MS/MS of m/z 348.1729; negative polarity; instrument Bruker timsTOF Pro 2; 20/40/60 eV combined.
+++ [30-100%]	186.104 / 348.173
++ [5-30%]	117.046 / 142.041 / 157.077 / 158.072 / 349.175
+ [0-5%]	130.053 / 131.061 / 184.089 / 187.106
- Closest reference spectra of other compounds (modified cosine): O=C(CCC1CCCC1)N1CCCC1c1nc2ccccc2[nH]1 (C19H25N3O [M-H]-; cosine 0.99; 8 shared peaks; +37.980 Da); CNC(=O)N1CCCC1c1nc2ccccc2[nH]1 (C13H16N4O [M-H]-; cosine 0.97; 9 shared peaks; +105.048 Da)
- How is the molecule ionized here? [M-H]-
- Formula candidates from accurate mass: C16H26F3N3S (+0.6 ppm), C13H25ClFN7O (+2.5 ppm), C21H23N3O2 (+3.3 ppm); 37 CHNOPSFCl formulas within 10 ppm
- What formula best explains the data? C21H23N3O2
- Precursor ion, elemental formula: C21H22N3O2-
- Peak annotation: 186.104 C11H12N3-; 158.072 C9H8N3-; 157.077 C10H9N2-; 142.041 C8H4N3-; 117.046 C7H5N2-
- functional_groups: amide, methoxy, benzene ring, pyrrolidine, imidazole
- Propose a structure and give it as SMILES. COc1ccccc1CCC(=O)N1CCCC1c1nc2ccccc2[nH]1
